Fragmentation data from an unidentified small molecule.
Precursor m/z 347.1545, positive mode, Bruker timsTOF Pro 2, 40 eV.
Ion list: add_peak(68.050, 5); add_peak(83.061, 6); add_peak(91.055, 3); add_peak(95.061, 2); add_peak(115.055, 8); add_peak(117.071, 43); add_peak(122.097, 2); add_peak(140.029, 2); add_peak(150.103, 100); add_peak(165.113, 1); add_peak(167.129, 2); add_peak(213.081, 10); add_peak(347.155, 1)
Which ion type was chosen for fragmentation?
[M+H]+
Determine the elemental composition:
C17H22N4O2S
Structure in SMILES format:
CCc1nc2n(n1)CCCC2NS(=O)(=O)C1Cc2ccccc2C1
